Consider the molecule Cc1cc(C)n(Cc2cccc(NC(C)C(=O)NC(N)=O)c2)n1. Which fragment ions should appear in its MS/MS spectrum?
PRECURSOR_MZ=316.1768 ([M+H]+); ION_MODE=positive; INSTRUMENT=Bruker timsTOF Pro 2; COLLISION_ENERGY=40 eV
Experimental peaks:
<productMz>91.0551 117.0583 132.0814 133.0891 147.0920 149.1080 160.0764 175.0868 177.1029 185.0716 203.0826 228.1504</productMz>
<ab>13 3 100 65 2 6 5 3 3 2 2 5</ab>
<annotation>"C7H7+" "C8H7N+" "C9H10N+" "C9H11N+" "C9H11N2+" "C9H13N2+" "C10H10NO+" "C10H11N2O+" "C10H13N2O+" "C11H9N2O+" "C11H11N2O2+" "C14H18N3+"</annotation>
CCS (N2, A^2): 168.8
